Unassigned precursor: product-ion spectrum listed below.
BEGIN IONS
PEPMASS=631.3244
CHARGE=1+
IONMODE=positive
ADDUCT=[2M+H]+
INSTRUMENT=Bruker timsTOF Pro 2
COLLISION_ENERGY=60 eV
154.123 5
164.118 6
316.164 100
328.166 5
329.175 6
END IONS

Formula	C17H21N3O3
Smiles	COC(=O)C1CCc2nnc(CCOc3ccccc3)n2CC1
